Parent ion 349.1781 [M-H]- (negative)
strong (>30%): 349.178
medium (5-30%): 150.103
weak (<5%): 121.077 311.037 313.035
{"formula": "C19H22N6O", "precursor_ion": "C19H21N6O-", "instrument": "Orbitrap ID-X", "collision_energy": "NCE 20%"}
